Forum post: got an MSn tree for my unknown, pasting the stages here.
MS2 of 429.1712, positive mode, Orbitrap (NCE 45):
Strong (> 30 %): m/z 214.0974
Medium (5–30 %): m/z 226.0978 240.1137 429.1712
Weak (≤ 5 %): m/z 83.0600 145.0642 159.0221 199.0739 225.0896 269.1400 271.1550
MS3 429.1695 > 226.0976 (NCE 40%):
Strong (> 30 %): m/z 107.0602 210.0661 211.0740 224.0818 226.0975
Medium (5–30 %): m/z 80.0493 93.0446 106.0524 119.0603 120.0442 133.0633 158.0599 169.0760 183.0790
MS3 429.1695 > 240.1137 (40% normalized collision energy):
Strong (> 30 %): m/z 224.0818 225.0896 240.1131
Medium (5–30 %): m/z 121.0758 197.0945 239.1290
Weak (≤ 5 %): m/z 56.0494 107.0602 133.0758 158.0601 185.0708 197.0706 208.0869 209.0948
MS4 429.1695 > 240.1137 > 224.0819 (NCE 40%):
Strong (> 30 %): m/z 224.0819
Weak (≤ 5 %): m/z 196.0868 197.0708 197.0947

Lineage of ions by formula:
C20H25N6O3S+ -(C7H13N3O2S)-> C13H12N3O+
C20H25N6O3S+ -(C6H11N3O2S)-> C14H14N3O+ -(CH4)-> C13H10N3O+
Note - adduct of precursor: [M+H]+. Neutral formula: C20H24N6O3S. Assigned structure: COc1ccccc1-c1ccc(N2CC(N(C)S(=O)(=O)c3c(C)n[nH]c3C)C2)nn1.
